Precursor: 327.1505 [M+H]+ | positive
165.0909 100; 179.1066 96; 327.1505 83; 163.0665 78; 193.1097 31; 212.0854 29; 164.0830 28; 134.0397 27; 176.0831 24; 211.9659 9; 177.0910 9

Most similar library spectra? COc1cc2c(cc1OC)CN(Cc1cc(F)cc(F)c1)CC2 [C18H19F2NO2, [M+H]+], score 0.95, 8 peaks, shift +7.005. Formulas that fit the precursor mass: C16H20F2N2O3 (-3.0 ppm), C14H20ClFN6 (+3.1 ppm), C14H19F5N2O (+4.5 ppm); 21 CHNOPSFCl formulas within 5 ppm. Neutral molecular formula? C16H20F2N2O3. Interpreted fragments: 134.0397 C8H5FN+. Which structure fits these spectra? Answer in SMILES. c1(F)cc(CN2CCOC(C(=O)N3CCOCC3)C2)ccc1F. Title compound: 4-[(3,4-difluorophenyl)methyl]-2-(morpholine-4-carbonyl)morpholine. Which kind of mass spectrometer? Orbitrap ID-X. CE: NCE 30%.
